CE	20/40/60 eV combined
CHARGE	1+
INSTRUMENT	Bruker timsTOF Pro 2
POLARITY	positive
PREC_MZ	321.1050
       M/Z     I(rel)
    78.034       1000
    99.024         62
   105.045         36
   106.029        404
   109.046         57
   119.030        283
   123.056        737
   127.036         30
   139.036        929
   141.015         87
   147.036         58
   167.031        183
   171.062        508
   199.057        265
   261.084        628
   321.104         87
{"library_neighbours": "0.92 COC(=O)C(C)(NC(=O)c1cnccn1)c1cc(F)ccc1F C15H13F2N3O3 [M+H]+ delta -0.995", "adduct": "[M+H]+", "neutral_mass": "320.0972", "formula": "C16H14F2N2O3", "fragments": "261.084 C14H11F2N2O+; 199.057 C10H9F2O2+; 171.062 C9H9F2O+; 139.036 C8H5F2+; 78.034 C5H4N+", "smiles": "COC(=O)C(C)(NC(=O)c1ccccn1)c1cc(F)ccc1F"}
